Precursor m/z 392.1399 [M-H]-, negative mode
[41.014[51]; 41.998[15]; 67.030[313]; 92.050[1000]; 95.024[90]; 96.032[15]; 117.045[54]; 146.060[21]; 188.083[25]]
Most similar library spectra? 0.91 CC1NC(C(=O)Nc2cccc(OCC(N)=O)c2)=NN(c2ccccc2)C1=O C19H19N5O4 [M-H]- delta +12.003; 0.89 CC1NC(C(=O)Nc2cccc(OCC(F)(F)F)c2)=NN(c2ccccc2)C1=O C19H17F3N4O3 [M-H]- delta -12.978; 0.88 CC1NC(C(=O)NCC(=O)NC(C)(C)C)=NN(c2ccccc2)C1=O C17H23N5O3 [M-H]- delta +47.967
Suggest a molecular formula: C17H23N5O4S
Notes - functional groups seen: amide, lactam, sulfone, tertiary amine, benzene ring
Translate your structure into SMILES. CC1N=C(C(=O)NCCN2CCS(=O)(=O)CC2)NN(c2ccccc2)C1=O
Instrument: Orbitrap ID-X
Collision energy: NCE 60
